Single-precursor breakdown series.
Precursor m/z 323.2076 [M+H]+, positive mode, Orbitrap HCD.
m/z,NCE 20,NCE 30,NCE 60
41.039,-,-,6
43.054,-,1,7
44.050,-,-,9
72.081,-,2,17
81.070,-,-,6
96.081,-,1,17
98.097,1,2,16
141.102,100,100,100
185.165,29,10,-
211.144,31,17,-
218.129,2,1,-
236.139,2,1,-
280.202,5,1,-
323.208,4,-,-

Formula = C16H26N4O3
Smiles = Cc1noc(C)c1NC(=O)N1CCCC(CNC(=O)C(C)C)C1
